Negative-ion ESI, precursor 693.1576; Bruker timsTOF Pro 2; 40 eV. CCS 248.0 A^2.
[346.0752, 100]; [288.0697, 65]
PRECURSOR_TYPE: [2M-H]-
Calc. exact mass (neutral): 347.0827
Best-fit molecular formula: C17H17NO5S
Which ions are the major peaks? 346.0752 C17H16NO5S-; 288.0697 C15H14NO3S-
Annotated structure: O=C(O)COc1cccc(C(=O)N2CCOC(c3ccsc3)C2)c1
Library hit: 2-{3-[2-(thiophen-3-yl)morpholine-4-carbonyl]phenoxy}acetic acid
